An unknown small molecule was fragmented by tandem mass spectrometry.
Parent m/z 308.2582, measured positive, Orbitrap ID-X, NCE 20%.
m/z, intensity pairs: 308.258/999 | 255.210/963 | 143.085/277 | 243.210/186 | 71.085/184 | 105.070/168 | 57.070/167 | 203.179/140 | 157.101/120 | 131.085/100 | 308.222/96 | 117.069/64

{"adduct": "[M+H]+", "formula": "C19H33NO2", "smiles": "CCCCCCCCc1ccc(CCC(N)(CO)CO)cc1", "name": "Fingolimod"}
